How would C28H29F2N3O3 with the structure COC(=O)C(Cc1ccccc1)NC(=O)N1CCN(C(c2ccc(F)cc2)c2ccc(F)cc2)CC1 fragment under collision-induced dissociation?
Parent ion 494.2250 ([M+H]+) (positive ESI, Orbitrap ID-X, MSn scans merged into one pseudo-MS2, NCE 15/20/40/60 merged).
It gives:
203.0667(73) (C13H9F2+) / 201.0511(19) (C13H7F2+) / 183.0605(100) (C13H8F+) / 182.0528(17) / 181.0450(15) (C13H6F+) / 163.0543(23) (C13H7+) / 157.0449(5) / 133.0449(5) (C9H6F+)
